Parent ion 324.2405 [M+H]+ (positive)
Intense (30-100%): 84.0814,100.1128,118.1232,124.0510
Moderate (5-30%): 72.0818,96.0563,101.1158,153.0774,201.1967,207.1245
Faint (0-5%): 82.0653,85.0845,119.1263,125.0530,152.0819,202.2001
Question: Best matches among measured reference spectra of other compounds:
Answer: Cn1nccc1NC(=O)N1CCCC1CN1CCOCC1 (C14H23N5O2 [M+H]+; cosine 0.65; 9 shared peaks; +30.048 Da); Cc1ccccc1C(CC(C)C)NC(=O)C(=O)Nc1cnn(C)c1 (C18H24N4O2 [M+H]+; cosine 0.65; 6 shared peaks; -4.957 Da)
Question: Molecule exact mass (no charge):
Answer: 323.2321
Question: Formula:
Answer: C16H29N5O2
Question: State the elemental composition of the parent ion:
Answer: C16H30N5O2+
Question: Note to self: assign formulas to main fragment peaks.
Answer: 201.1967 C11H25N2O+; 153.0774 C6H9N4O+; 124.0510 C5H6N3O+; 118.1232 C6H16NO+; 100.1128 C6H14N+; 96.0563 C4H6N3+; 84.0814 C5H10N+; 72.0818 C4H10N+
Question: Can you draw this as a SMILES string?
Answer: CCN(CC)CCOC1CCN(C(=O)Cc2nc(C)n[nH]2)CC1
Question: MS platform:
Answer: Bruker timsTOF Pro 2
Question: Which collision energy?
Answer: 40 eV
Question: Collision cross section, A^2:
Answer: 170.7
